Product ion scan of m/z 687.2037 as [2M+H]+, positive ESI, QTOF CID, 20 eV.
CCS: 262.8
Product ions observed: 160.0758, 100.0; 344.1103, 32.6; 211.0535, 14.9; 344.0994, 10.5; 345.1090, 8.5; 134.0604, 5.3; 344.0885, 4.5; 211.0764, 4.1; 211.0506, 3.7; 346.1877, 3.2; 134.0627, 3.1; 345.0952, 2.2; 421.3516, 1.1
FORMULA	C17H14FN3O4
RDBE	12
SMILES	c12cc(C(C)NC(=O)c3ccc([N+](=O)[O-])cc3F)ccc1NC(=O)C2
